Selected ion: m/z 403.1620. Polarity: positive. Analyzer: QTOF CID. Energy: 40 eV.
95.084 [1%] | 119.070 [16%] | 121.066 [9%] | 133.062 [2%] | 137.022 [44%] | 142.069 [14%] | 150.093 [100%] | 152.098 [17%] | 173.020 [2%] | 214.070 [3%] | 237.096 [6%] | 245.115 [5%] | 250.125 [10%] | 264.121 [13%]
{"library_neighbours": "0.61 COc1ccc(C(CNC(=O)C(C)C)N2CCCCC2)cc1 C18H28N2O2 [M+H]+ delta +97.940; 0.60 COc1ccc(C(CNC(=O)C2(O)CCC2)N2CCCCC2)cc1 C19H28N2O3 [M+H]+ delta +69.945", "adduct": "[M+H]+", "formula": "C22H21F3N2O2", "groups": "amide; methoxy; benzene ring; indole; trifluoromethyl", "smiles": "C1C(C(=O)NCC(c2ccc(OC)cc2)c2c[nH]c3ccccc23)C1C(F)(F)F"}
